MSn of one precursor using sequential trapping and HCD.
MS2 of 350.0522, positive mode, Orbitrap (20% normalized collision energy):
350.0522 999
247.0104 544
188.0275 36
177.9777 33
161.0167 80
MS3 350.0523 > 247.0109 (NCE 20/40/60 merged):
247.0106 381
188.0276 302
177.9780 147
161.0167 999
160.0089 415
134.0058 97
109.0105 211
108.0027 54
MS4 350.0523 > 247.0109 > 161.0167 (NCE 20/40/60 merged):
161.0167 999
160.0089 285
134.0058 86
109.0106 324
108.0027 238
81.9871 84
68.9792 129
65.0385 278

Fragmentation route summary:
C17H12N5S2+ -(C7H5N)-> C10H7N4S2+
Which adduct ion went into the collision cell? [M+H]+
Which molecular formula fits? C17H11N5S2
Give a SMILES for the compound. c1ccc(C2=Nn3c(nnc3-c3nc4ccccc4s3)SC2)cc1
Putative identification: 2-(6-Phenyl-7H-1,2,4-triazolo[3,4-b][1,3,4]thiadiazin-3-yl)-1,3- benzothiazole
